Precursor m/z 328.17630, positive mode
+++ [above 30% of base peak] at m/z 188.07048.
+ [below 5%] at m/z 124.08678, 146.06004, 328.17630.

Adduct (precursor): [M+H]+
From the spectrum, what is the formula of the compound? C17H21N5O2
What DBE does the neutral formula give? 10
What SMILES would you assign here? CCc1nc(C(C)NC(=O)c2ccc3c(c2)CCN3C(C)=O)n[nH]1
Compound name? 1-acetyl-N-[1-(5-ethyl-1H-1,2,4-triazol-3-yl)ethyl]-2,3-dihydro-1H-indole-5-carboxamide
MS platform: Orbitrap ID-X
Which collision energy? NCE 20
